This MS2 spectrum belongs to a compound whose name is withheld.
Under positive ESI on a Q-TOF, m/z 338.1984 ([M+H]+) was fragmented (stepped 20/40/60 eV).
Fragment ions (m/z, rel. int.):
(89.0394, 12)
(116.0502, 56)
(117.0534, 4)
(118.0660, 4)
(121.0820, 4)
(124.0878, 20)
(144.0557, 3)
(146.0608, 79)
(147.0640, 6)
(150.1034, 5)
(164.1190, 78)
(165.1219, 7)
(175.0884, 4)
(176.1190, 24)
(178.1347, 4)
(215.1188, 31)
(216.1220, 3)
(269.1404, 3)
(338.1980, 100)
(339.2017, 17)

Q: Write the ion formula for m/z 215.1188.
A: C13H15N2O+
Q: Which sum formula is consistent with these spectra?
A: C19H23N5O
Q: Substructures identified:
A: methoxy, tertiary amine, aniline nitrogen, nitrile, benzene ring, pyrrolidine
Q: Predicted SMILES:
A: COc1cc(C#N)ccc1CN1CCCC1c1ccc(N(C)C)nn1
